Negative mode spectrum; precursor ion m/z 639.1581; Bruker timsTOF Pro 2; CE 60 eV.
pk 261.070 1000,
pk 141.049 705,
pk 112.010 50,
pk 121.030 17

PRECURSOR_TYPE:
[2M-H]-
Candidate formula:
C15H16N2O4S
Precursor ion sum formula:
C30H31N4O8S2-
Which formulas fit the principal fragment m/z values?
141.049 C6H9N2S-; 112.010 C4H4N2S-
Please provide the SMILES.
CCN(C(=O)c1ccc(OCC(=O)O)cc1)c1nc(C)cs1
